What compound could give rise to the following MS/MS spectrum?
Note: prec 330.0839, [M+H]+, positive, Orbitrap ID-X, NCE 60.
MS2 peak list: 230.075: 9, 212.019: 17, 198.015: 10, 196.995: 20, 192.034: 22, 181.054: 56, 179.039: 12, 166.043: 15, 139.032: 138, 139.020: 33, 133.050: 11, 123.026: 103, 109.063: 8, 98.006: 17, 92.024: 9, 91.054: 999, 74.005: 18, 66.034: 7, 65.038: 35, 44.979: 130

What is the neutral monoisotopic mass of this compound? 329.0769. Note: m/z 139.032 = C6H7N2S+. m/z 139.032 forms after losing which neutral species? C9H9N3S. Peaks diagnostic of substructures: 91.054 = benzyl/tropylium. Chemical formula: C15H15N5S2. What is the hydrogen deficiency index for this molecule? 11. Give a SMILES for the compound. CSc1nc(C)cc(-n2cnc(SCc3ccccc3)n2)n1.
